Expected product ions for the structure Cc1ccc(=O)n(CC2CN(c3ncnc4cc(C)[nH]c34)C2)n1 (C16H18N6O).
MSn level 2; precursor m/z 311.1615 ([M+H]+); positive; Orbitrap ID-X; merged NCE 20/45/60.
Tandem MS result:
Mz = [311.1609, 201.1132, 161.0819, 163.0863, 69.0333, 135.0914, 149.0819, 132.0553];
rel = [100, 42, 31, 17, 7, 6, 5, 4];
